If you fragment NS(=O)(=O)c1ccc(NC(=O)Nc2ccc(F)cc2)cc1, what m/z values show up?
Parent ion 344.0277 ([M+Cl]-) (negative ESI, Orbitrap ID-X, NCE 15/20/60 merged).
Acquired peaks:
m/z=77.965 | intensity=28.0 | ann=NO2S-;
m/z=78.973 | intensity=41.0 | ann=HNO2S-;
m/z=92.050 | intensity=5.4 | ann=C6H6N-;
m/z=93.960 | intensity=2.8;
m/z=171.023 | intensity=100.0;
m/z=308.050 | intensity=57.2 | ann=C13H11FN3O3S-;
m/z=344.026 | intensity=3.2
